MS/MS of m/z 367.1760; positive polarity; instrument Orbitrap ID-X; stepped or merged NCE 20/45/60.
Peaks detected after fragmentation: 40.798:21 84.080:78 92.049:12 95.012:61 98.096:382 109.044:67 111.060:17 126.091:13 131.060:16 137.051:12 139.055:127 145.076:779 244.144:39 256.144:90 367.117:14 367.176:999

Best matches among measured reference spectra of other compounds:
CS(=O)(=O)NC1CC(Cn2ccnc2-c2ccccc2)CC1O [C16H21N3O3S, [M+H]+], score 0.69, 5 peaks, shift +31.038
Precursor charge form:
[M+H]+
Candidate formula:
C20H22N4O3
Main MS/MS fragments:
256.144 C15H18N3O+; 145.076 C9H9N2+; 98.096 C6H12N+
Which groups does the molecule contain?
amide, benzene ring, piperidine, furan, imidazole
Structure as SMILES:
O=C(NCc1nc2ccccc2n1CC(=O)N1CCCCC1)c1ccco1
